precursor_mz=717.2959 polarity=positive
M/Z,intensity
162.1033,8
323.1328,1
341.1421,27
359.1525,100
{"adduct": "[2M+H]+", "formula": "C18H19FN4O3", "smiles": "Cn1cnnc1C1CC(O)C(CNC(=O)c2cc3cccc(F)c3o2)C1", "instrument": "Bruker timsTOF Pro 2", "collision_energy": "20/40/60 eV combined", "ccs": "248.5"}
